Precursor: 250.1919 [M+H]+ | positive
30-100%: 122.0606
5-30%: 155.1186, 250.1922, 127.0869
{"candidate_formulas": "C14H23N3O (+2.1 ppm), C11H24FN3O2 (-2.5 ppm), C7H20FN9 (+8.2 ppm); 5 CHNOPSFCl formulas within 10 ppm", "formula": "C14H23N3O", "fragments": "155.1186 C8H15N2O+; 127.0869 C6H11N2O+; 122.0606 C7H8NO+", "smiles": "C1CNCC1N(CCC)C(=O)c1ccc(C)n1C", "instrument": "Bruker timsTOF Pro 2", "collision_energy": "20 eV", "ccs": "161.7"}
